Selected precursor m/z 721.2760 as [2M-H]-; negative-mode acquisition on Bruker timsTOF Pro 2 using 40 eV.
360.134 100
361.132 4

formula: C21H19N3O3
